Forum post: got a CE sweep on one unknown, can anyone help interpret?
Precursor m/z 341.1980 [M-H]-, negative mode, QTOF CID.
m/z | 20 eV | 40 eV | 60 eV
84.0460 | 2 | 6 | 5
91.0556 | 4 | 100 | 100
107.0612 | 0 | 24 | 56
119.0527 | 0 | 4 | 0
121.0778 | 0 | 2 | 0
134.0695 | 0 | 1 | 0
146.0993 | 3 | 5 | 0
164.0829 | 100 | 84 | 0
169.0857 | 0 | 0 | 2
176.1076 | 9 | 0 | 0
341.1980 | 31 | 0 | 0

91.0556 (C7H7-) becomes the base peak at high energy, while 164.0829 (C8H10N3O-) holds that role at low energy.
Identify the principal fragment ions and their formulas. 164.0829 C8H10N3O-, 107.0612 C6H7N2-, 91.0556 C7H7-
Elemental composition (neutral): C19H26N4O2
Report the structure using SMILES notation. Cc1[nH]ncc1CCCNC(=O)N1CCOC(Cc2ccccc2)C1
